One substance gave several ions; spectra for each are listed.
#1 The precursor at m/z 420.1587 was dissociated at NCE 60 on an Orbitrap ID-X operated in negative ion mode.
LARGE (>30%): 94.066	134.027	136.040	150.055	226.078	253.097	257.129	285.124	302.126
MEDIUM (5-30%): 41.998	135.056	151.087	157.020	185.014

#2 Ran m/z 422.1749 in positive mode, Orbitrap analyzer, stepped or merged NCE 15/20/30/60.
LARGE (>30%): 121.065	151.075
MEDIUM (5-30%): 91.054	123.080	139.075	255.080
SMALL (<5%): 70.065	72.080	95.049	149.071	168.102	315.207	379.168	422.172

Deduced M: 421.1660 from 420.1587 as [M-H]-; 421.1676 from 422.1749 as [M+H]+.
Q: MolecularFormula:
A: C20H27N3O5S
Q: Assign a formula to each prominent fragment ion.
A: from the [M+H]+ precursor, 255.080 C11H15N2O3S+; 151.075 C9H11O2+; 123.080 C8H11O+; 121.065 C8H9O+; 91.054 C7H7+
Q: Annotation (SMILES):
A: COc1ccc(OC)c(CNC(=O)c2[nH]c(C)c(S(=O)(=O)N3CCCC3)c2C)c1
Q: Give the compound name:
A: N-[(2,5-DIMETHOXYPHENYL)METHYL]-3,5-DIMETHYL-4-(PYRROLIDINE-1-SULFONYL)-1H-PYRROLE-2-CARBOXAMIDE
